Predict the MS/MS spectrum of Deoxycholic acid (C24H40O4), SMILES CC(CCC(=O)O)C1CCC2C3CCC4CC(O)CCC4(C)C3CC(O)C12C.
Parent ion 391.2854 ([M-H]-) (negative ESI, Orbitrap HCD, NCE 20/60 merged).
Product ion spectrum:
[391.284,100] C24H39O4-
[345.279,17] C23H37O2-
[343.263,13] C23H35O2-
[327.269,9] C23H35O-
[355.263,4] C24H35O2-
[69.034,4] C4H5O-
[347.294,3] C23H39O2-
